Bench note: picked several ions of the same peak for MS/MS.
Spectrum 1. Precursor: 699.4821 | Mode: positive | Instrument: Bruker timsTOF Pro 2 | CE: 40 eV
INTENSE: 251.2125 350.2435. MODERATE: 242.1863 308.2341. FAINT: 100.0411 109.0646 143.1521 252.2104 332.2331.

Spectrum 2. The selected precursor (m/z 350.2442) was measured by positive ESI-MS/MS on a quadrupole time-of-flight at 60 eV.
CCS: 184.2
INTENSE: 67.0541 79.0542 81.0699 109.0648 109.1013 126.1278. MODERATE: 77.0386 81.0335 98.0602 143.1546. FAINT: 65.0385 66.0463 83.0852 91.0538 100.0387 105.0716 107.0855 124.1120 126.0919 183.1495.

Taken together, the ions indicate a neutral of 349.2374 from 699.4821 as [2M+H]+; 349.2369 from 350.2442 as [M+H]+.
Top-ranked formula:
C19H31N3O3
Give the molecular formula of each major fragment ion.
from the [2M+H]+ precursor, 350.2435 C19H32N3O3+; 308.2341 C17H30N3O2+; 251.2125 C15H27N2O+; 242.1863 C12H24N3O2+; 109.0646 C7H9O+
Structure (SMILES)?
CC(=O)NCC(=O)NCC1CCC(CNC(=O)C2CC23CCC3)CC1
